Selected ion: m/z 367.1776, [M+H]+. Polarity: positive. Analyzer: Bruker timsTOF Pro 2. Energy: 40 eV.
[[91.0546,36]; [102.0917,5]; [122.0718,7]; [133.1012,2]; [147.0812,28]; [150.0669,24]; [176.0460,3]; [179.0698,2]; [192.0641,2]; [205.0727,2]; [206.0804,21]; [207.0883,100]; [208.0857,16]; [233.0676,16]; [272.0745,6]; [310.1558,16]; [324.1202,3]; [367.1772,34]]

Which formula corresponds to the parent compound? C20H22N4O3. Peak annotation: 233.0676 C10H9N4O3+; 207.0883 C9H11N4O2+; 150.0669 C7H8N3O+; 147.0812 C10H11O+; 102.0917 C5H12NO+; 91.0546 C7H7+. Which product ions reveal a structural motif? 91.0546 = benzyl/tropylium. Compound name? N-{1,3-dimethyl-2,4-dioxo-1H,2H,3H,4H-pyrido[2,3-d]pyrimidin-6-yl}-2-phenylpentanamide. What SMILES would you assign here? CCCC(C(=O)Nc1cnc2c(c1)c(=O)n(C)c(=O)n2C)c1ccccc1.
